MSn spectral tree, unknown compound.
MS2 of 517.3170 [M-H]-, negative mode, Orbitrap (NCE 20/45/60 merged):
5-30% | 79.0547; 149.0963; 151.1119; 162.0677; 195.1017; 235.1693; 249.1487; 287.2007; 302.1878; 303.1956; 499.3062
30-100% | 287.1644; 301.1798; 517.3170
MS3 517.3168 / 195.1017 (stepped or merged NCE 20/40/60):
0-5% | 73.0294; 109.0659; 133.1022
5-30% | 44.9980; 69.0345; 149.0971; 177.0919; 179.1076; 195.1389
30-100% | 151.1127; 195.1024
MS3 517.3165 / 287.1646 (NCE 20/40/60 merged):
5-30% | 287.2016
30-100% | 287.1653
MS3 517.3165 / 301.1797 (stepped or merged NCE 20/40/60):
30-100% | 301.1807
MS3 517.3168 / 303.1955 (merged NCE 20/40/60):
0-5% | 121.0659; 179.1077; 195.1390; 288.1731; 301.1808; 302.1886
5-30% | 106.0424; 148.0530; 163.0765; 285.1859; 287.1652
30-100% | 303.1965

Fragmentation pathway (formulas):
C30H45O7-, minus C19H30O4 gives C11H15O3-
C30H45O7-, minus C12H22O4 gives C18H23O3-
C30H45O7-, minus C11H20O4 gives C19H25O3-
C30H45O7-, minus C11H18O4 gives C19H27O3-
formula	C30H46O7
np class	Terpenoids > Triterpenoids > Lanostane, Tirucallane and Euphane triterpenoids
smiles	CC(CC(=O)CC(C)C1CC(O)C2(C)C3=C(C(=O)CC12C)C1(C)CCC(O)C(C)(C)C1CC3O)C(=O)O
name	Ganoderic Acid C2
main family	Ganodermataceae
